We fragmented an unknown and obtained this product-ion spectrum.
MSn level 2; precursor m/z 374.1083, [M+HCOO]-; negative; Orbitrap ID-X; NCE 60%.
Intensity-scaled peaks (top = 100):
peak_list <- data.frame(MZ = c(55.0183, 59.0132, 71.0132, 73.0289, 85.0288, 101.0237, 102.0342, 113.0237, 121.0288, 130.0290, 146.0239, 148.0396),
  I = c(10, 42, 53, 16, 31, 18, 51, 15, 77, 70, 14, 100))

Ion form [M+HCOO]-; neutral M computed as 374.1083 - 44.9982 = 329.1101.
We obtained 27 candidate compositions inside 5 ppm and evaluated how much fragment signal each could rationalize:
C13H14F3N5O2 +0.4 ppm, 100%
C11H19N7OS2 +2.6 ppm, 100%
C14H19NO8 -2.9 ppm, 100%
Tied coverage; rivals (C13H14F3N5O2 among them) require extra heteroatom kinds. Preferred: C14H19NO8, -2.9 ppm, RDBE 6.
Product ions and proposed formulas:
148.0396 C8H6NO2-, loss of C7H14O8
130.0290 C8H4NO-, loss of C7H16O9
121.0288 C7H5O2-, loss of C8H15NO8
102.0342 C7H4N-, loss of C8H16O10
101.0237 C4H5O3-, loss of C11H15NO7
85.0288 C4H5O2-, loss of C11H15NO8
73.0289 C3H5O2-, loss of C12H15NO8
71.0132 C3H3O2-, loss of C12H17NO8
59.0132 C2H3O2-, loss of C13H17NO8; acetate or sugar cross-ring ion
Here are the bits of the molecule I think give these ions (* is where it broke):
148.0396 *C1C(=CC#N)C=CC(O)C1O
121.0288 *C=C1C=CC(O)C(O)C1*
101.0237 *C(O)C(O)C(*)CO
85.0288 *C=CC(O)C(*)O
Conclusion: Lithospermoside, C14H19NO8, C1(O)C(O)C(CO)OC(OC2C(=CC#N)C=CC(O)C2O)C1O.
Classification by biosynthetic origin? Amino acids and Peptides > Amino acid glycosides
